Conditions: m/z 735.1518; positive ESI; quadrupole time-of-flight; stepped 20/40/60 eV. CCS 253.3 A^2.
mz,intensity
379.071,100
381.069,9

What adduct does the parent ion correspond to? [2M+Na]+. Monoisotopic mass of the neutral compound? 356.0806. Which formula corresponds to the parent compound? C16H15F3N2O2S.
